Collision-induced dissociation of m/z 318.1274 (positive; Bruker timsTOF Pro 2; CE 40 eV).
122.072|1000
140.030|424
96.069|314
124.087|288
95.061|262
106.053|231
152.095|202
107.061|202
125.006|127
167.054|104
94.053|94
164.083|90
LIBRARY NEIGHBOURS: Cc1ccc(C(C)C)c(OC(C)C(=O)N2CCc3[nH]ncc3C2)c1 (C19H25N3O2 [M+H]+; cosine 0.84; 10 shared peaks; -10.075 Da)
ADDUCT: [M+H]+
NEUTRAL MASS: 317.1198
CANDIDATE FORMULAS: C16H19N3O2S (+1.0 ppm), C11H22F3N3S2 (-1.9 ppm), C13H20FN3O3S (-2.6 ppm), C8H23N5O4S2 (+3.1 ppm), C12H15N9S (+9.5 ppm); 48 CHNOPSFCl formulas within 10 ppm
FORMULA: C16H19N3O2S
SMILES: CSc1ccc(OC(C)C(=O)N2CCc3[nH]ncc3C2)cc1
